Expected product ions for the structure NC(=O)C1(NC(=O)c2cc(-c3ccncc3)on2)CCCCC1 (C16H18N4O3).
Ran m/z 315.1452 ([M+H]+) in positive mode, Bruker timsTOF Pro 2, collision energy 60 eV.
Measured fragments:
79.0435 70
92.0509 34
104.0506 7
105.0459 6
118.0537 17
119.0613 100
147.0562 84
